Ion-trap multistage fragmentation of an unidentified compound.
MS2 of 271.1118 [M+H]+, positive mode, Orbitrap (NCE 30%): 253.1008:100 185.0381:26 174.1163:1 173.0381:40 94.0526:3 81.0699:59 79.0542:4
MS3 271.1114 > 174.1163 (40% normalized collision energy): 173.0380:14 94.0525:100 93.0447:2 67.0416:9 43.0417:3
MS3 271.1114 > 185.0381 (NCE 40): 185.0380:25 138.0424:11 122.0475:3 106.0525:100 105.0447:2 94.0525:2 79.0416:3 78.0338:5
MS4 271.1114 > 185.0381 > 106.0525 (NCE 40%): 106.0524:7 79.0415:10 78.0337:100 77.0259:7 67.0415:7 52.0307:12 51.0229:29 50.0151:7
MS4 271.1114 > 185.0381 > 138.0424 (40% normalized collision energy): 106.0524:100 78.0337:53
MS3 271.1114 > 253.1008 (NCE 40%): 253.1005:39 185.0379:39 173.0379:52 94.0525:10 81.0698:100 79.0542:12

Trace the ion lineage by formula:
C12H19N2O3S+ -(CH5O3S)-> C11H14N2+
C12H19N2O3S+ -(C5H10O)-> C7H9N2O2S+ -(CH3O2S)-> C6H6N2+
C12H19N2O3S+ -(C5H10O)-> C7H9N2O2S+ -(CH3S)-> C6H6N2O2+
C12H19N2O3S+ -(H2O)-> C12H17N2O2S+
1. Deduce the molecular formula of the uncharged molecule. C12H18N2O3S
2. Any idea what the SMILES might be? CS(=O)(=O)c1ccc(NCC2(O)CCCC2)nc1
